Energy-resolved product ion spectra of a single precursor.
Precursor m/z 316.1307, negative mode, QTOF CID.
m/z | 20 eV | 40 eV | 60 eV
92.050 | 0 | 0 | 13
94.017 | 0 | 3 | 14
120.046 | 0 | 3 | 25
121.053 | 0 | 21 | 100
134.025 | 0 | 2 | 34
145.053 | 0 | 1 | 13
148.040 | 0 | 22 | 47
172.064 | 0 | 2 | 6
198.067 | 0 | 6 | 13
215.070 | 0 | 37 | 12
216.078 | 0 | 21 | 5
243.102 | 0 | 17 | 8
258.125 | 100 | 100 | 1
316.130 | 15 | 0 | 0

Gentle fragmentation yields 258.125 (C14H16N3O2-) as the main ion, while stronger fragmentation makes 121.053 (C7H7NO-) the main ion.
adduct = [M-H]-
formula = C16H19N3O4
smiles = Cc1cc(OCC(=O)O)ccc1NC(=O)c1ccn(C(C)C)n1
